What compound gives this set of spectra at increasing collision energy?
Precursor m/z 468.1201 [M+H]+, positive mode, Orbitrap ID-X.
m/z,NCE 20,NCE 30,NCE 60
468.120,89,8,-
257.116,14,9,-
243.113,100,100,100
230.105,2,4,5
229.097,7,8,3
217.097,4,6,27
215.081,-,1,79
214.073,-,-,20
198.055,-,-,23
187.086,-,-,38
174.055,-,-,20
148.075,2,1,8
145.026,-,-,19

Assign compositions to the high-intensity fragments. 243.113 C14H15N2O2+; 217.097 C12H13N2O2+; 215.081 C12H11N2O2+; 214.073 C12H10N2O2+; 187.086 C11H11N2O+; 145.026 C7H4F3+
Neutral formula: C21H20F3N3O4S
Structure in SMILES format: O(CC)c1ccc(-c2ccc(=O)n(CCNS(=O)(=O)c3ccccc3C(F)(F)F)n2)cc1
